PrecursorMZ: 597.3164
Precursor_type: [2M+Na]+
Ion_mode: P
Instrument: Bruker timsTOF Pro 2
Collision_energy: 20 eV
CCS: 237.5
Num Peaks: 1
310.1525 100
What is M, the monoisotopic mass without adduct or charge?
287.1634
Which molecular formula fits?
C16H21N3O2
Annotated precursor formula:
C32H42N6NaO4+
Main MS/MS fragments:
310.1525 C16H21N3NaO2+
